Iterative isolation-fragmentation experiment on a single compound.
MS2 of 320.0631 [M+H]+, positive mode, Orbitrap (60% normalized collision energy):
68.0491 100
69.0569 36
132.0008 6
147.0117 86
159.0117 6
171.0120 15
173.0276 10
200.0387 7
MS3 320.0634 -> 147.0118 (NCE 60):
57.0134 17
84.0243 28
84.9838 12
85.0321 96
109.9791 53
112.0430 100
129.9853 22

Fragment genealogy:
C12H16ClFN3O2S+ -(C7H11NO2S)-> C5H5ClFN2+
formula	C12H15ClFN3O2S
smiles	O=S(=O)(C1CC1)N1CCN(c2ncc(Cl)cc2F)CC1
